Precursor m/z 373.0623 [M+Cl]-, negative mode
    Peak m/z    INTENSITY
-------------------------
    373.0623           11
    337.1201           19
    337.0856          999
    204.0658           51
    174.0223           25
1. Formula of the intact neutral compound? C15H18N2O5S
2. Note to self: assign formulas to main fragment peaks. 337.0856 C15H17N2O5S-; 204.0658 C11H10NO3-
3. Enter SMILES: COC(=O)c1ccc(NC(=O)C2CN(S(=O)(=O)C3CC3)C2)cc1
4. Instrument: Orbitrap ID-X
5. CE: 15% (normalized)
